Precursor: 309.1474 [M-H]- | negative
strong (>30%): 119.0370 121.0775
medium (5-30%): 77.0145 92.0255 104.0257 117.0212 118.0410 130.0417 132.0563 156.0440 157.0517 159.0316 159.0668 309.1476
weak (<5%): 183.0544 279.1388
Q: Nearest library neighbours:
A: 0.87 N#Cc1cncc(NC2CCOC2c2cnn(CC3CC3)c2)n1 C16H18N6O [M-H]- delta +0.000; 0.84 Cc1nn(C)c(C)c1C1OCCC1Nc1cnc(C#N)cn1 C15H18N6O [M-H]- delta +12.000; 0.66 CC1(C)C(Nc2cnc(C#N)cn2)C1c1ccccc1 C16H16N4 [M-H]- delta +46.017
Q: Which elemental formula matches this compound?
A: C16H18N6O
Q: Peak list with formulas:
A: 130.0417 C7H4N3-; 121.0775 C7H9N2-; 119.0370 C5H3N4-
Q: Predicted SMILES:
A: N#Cc1cnc(NC2CCOC2c2cnn(CC3CC3)c2)cn1
Q: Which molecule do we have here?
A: 5-{[(2R,3S)-2-[1-(cyclopropylmethyl)-1H-pyrazol-4-yl]oxolan-3-yl]amino}pyrazine-2-carbonitrile
Q: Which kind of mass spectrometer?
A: Bruker timsTOF Pro 2
Q: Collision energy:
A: 40 eV
Q: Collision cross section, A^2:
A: 177.6
